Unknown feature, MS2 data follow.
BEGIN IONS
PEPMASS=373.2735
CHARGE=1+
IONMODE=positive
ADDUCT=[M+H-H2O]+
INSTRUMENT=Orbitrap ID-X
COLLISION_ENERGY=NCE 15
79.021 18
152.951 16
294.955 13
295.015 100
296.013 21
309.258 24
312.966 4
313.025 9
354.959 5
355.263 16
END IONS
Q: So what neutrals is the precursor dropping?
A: H2O (water) to 355.263
Q: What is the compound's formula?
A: C24H38O4
Q: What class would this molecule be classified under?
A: Lipids and lipid-like molecules > Steroids and steroid derivatives > Bile acids, alcohols and derivatives
Q: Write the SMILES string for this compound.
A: C1(C(C)CCC(=O)O)CCC2C3CCC4CC(O)CCC4(C)C3CC(=O)C12C
Q: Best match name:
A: 12-Ketolithocholic acid
